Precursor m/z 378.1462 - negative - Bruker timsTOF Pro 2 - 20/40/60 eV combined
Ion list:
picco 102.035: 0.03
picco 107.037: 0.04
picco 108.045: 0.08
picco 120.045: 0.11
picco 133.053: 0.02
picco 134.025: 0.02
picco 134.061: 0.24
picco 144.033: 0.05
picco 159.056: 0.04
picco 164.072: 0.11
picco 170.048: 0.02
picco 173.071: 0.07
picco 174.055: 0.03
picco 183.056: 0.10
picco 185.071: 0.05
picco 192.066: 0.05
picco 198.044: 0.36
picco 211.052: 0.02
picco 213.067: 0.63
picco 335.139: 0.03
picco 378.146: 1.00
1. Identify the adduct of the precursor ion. [M-H]-
2. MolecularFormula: C21H21N3O4
3. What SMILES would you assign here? c12ccc(NC(=O)CCc3nc4ccccc4c(=O)n3C)cc1OCCCO2
